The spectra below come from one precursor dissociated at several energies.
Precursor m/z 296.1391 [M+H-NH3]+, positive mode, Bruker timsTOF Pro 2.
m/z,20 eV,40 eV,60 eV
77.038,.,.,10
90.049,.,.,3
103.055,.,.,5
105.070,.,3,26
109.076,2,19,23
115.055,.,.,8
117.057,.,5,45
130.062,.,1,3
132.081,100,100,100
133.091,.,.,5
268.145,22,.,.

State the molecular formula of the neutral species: C17H20N4O2. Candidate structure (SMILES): Cc1n[nH]c(C)c1CC(=O)N1CCc2ccccc2C1C(N)=O. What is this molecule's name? 2-[2-(3,5-dimethyl-1H-pyrazol-4-yl)acetyl]-1,2,3,4-tetrahydroisoquinoline-1-carboxamide.
